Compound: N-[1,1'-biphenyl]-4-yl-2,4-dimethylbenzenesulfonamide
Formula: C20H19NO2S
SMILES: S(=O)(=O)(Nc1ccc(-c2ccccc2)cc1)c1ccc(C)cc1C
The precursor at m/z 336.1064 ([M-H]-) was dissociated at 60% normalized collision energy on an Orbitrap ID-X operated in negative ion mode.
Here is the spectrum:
Less abundant | 272.1434	166.0653 [C12H8N-]	336.1051 [C20H18NO2S-]	121.0652	63.9618 [O2S-]
Abundant | 167.0732 [C12H9N-]	168.0810 [C12H10N-]	151.0214 [C8H7OS-]
